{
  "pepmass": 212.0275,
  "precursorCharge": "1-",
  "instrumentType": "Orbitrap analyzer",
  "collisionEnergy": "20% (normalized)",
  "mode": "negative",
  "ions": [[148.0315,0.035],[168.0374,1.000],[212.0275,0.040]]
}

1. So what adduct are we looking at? [M-H]-
2. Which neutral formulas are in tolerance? C8H5F2N3O2 (-1.0 ppm), C9H9FNO2P (-3.4 ppm), C11H4FN3O (+4.4 ppm); 6 CHNOPSFCl formulas within 5 ppm
3. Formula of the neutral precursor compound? C8H5F2N3O2
4. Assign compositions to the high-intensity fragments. 168.0374 C7H4F2N3-, 148.0315 C7H3FN3-
5. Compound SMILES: O=C(O)c1c(C(F)F)nc2cnccn12
